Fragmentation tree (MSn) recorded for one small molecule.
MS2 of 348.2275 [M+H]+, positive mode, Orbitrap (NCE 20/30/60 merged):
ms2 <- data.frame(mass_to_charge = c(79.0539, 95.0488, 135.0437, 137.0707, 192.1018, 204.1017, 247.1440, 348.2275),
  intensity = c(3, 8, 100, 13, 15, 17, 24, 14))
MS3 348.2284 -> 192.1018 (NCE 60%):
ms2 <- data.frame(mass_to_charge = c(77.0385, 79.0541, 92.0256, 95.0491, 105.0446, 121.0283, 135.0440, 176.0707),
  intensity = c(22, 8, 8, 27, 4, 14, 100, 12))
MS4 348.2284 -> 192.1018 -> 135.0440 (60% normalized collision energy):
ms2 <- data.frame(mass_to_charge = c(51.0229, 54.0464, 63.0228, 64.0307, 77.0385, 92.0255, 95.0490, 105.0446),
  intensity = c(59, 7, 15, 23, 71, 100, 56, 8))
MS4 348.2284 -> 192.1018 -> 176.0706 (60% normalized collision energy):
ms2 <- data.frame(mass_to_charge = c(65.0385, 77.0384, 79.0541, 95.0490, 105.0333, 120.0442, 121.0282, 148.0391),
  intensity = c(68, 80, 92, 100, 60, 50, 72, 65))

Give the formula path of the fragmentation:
C19H30N3O3+ -(C8H16N2O)-> C11H14NO2+ -(C3H7N)-> C8H7O2+
C19H30N3O3+ -(C8H16N2O)-> C11H14NO2+ -(CH4)-> C10H10NO2+
Formula: C19H29N3O3
Smiles: C(C(=O)N(CC)CC)N1CCCN(C(=O)c2ccccc2OC)CC1
